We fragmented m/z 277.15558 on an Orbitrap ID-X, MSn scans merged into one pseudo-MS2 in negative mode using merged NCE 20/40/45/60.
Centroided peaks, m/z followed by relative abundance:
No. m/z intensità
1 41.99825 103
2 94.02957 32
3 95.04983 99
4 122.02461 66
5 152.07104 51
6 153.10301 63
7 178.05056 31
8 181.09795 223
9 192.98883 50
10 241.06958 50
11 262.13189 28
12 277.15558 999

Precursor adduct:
[M-H]-
Identify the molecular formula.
C15H22N2O3
Fragment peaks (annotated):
181.09795 C9H13N2O2-; 153.10301 C8H13N2O-; 122.02461 C6H4NO2-; 95.04983 C6H7O-; 41.99825 CNO-
Putative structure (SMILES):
Cc1coc(C)c1C(=O)NCC(=O)NC1CCCCC1
Assigned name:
N-cyclohexyl-2-[(2,4-dimethylfuran-3-yl)formamido]acetamide
